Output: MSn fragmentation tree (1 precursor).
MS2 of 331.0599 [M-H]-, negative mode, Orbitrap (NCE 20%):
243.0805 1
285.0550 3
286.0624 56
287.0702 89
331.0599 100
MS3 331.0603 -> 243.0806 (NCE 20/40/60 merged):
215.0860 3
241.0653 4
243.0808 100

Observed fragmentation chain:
C20H11O5- -(C2O4)-> C18H11O-
1. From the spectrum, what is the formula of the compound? C20H12O5
2. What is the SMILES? O=C1OC2(c3ccc(O)cc3Oc3cc(O)ccc32)c2ccccc21
3. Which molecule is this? fluorescein
